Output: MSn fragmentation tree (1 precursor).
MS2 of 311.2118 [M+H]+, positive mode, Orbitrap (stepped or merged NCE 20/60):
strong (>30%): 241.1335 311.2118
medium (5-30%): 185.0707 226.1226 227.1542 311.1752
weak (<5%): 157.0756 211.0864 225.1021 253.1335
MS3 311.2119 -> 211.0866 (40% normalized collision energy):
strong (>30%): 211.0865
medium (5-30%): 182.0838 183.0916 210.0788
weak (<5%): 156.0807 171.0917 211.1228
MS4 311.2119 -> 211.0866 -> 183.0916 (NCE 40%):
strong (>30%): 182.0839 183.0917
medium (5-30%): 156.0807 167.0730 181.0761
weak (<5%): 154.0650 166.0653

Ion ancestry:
C20H27N2O+ -(C7H16)-> C13H11N2O+ -(CO)-> C12H11N2+
Formula: C20H26N2O
Name: 3,3-dimethyl-9-(pentylamino)-3,4-dihydro-1(2H)-acridinone
Smiles: CCCCCNc1c2c(nc3ccccc13)CC(C)(C)CC2=O
